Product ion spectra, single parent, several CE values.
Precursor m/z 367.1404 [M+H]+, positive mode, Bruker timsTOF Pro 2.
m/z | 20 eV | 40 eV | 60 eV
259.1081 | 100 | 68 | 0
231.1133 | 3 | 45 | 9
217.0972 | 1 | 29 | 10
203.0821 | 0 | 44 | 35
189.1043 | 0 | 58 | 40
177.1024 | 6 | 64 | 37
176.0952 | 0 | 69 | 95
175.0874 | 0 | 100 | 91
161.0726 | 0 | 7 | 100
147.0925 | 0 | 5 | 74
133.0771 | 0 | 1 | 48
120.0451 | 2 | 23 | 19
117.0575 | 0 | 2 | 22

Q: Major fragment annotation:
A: 231.1133 C13H15N2O2+; 217.0972 C12H13N2O2+; 203.0821 C11H11N2O2+; 189.1043 C11H13N2O+; 177.1024 C10H13N2O+; 176.0952 C10H12N2O+; 175.0874 C10H11N2O+; 161.0726 C9H9N2O+
Q: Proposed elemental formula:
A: C19H18N4O4
Q: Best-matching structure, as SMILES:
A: CN1C(=O)CCc2cc(NC(=O)CCc3nc(-c4ccco4)no3)ccc21
